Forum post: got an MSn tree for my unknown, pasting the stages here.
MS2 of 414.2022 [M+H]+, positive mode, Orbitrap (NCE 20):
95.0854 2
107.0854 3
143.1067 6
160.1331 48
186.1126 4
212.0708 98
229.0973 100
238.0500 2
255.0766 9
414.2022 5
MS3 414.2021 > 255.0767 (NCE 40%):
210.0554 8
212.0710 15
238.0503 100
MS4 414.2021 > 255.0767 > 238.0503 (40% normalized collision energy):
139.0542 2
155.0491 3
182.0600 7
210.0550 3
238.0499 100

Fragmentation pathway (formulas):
C22H28N3O5+ -(C8H17NO2)-> C14H11N2O3+ -(H3N)-> C14H8NO3+
- Molecular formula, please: C22H27N3O5
- SMILES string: C1CC(C(CCO)NC(=O)Nc2ccc(Oc3ccccc3C(N)=O)cc2)CCO1
